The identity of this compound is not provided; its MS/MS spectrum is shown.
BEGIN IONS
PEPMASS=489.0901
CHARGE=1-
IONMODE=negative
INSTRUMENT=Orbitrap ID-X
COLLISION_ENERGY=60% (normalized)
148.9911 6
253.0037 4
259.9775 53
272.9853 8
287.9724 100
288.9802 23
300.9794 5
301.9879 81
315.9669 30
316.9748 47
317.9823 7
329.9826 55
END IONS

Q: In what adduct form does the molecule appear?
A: [M-H]-
Q: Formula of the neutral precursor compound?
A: C23H21Cl2FN4O3
Q: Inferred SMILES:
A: C=CC(=O)N1CCC(Oc2cc3c(Nc4ccc(Cl)c(Cl)c4F)ncnc3cc2OC)CC1
Q: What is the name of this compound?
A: Poziotinib
